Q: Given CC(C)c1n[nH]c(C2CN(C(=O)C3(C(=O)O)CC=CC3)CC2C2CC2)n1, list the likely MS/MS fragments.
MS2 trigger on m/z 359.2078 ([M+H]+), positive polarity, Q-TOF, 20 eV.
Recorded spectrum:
strong (>30%): 221.1765 [C12H21N4+] 315.2187 [C18H27N4O+]
medium (5-30%): 297.2077 [C18H25N4+]
weak (<5%): 247.1556 [C13H19N4O+] 359.2082 [C19H27N4O3+]
